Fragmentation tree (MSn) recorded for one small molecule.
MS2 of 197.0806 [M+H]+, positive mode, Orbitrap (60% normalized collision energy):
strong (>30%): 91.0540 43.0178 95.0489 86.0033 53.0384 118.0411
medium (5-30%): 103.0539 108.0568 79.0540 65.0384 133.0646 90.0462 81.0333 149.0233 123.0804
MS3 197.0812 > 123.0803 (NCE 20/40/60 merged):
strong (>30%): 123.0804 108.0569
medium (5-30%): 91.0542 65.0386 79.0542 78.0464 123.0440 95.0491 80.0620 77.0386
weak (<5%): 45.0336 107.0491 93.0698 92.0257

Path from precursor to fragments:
C10H13O4+ -(C2H2O3)-> C8H11O+
Molecular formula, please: C10H12O4. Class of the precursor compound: Organic oxygen compounds > Organooxygen compounds > Carbonyl compounds. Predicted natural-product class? Polyketides / Phloroglucinols. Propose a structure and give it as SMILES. COc1cc(O)c(C(C)=O)c(OC)c1. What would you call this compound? Xanthoxylin.
